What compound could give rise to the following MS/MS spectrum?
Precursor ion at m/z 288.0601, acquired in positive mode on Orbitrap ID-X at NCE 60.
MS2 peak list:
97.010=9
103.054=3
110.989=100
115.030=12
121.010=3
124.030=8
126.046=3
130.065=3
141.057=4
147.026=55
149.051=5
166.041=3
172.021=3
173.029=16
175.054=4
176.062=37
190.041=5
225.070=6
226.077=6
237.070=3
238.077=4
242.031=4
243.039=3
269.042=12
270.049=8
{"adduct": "[M+H-H2O]+", "formula": "C14H12FN3O2S", "smiles": "n1cc(F)cnc1NCC(O)c1ccc(-c2cccs2)o1", "name": "2-[(5-fluoropyrimidin-2-yl)amino]-1-[5-(thiophen-2-yl)furan-2-yl]ethan-1-ol"}
